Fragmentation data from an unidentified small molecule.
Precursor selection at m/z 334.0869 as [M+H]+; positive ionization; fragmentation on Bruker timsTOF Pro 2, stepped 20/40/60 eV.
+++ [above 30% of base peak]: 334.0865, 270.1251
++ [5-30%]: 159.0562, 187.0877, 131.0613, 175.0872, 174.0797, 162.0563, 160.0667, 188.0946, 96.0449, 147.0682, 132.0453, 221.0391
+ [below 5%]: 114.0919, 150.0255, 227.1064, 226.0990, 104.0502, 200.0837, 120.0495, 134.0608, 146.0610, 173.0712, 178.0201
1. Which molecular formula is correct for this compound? C15H15N3O4S
2. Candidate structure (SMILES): COc1ccc(-n2ccnc2S(=O)(=O)Cc2cc(C)on2)cc1
